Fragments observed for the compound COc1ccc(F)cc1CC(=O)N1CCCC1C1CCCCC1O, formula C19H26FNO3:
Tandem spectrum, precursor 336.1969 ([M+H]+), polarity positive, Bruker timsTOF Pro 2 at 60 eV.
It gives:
152.145	33
139.056	24
124.113	2
111.061	8
109.045	100
107.086	4
93.071	10
91.055	9
84.081	2
83.030	14
81.071	5
79.055	5
77.039	6
70.066	7
CCS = 177.2
